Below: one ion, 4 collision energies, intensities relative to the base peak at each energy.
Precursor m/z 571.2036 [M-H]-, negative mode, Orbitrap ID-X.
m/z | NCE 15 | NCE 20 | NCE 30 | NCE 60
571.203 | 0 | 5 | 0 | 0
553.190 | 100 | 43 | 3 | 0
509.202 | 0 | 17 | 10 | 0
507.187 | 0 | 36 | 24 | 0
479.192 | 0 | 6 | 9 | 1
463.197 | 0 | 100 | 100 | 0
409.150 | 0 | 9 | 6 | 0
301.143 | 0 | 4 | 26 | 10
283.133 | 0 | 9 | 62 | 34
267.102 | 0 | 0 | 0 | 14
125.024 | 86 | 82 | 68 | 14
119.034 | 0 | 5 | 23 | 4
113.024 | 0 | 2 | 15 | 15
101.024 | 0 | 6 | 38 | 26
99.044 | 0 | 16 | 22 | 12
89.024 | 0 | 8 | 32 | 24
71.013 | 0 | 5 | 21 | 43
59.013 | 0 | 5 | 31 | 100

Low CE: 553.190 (C26H33O13-) most intense. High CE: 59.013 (C2H3O2-) most intense.
formula: C26H36O14
np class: Terpenoids; Triterpenoids; Quassinoids
smiles: C1(O)C(OC2OC(CO)C(O)C(O)C2O)C=C(C)C2CC3OC(=O)C(O)C4(O)C(=C)C(O)C5(O)OCC34C5C21C
name: Eurycomanol 2-O-
main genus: Eurycoma
